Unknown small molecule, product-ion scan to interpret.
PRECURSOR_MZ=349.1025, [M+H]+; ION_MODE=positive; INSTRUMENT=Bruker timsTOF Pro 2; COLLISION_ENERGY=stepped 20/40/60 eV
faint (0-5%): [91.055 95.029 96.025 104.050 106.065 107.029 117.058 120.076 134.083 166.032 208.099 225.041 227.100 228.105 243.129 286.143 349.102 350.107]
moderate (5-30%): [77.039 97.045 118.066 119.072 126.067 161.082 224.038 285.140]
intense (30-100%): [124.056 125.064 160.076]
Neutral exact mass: 348.0944
Neutral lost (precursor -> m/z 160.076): C7H8FNO2S
Hallmark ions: 91.055 = benzyl/tropylium; 77.039 = phenyl
What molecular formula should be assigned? C17H17FN2O3S
Canonical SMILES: CC(=O)N1CCc2ccc(S(=O)(=O)Nc3ccc(F)cc3C)cc21
